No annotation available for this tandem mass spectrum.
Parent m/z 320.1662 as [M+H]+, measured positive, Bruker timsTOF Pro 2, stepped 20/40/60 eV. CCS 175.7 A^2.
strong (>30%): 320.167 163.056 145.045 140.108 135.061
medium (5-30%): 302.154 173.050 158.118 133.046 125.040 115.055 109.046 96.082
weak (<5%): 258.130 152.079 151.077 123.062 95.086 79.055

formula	C18H22FNO3
smiles	O=C(O)CCC1CCCN(C(=O)C2CC2c2cccc(F)c2)C1
